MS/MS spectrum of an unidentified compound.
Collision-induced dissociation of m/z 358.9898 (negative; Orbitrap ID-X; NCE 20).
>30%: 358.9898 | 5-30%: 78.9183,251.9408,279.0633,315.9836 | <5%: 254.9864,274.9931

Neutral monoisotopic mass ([M-H]-): 358.9898 + 1.0073 = 359.9971 Da
Elemental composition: C13H9BrN6O2, +0.1 ppm, RDBE 12.
Assigned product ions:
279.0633 C13H7N6O2-, loss of hydrogen bromide (BrH)
78.9183 Br-, loss of C13H8N6O2; bromide
Q: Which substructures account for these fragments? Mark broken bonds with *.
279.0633 *c1cc(-c2nc(-c3cnn(C)c3)no2)c2[nH]c(=O)[nH]c2c1
Identified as Cn1cc(-c2noc(-c3cc(Br)cc4[nH]c(=O)[nH]c34)n2)cn1 (molecular formula C13H9BrN6O2).
